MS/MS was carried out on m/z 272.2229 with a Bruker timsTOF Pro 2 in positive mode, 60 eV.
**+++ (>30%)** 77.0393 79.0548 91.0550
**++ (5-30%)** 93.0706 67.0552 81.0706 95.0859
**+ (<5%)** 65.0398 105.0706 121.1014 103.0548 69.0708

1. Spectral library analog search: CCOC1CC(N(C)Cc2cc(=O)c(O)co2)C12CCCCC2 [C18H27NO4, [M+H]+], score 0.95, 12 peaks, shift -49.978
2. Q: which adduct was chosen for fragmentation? [M+H]+
3. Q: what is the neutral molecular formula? C15H29NO3
4. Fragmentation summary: 91.0550 C7H7+, 79.0548 C6H7+, 77.0393 C6H5+
5. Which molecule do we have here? (2S)-1-({3-ethoxyspiro[3.5]nonan-1-yl}amino)-3-methoxypropan-2-ol
6. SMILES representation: CCOC1CC(NCC(O)COC)C12CCCCC2
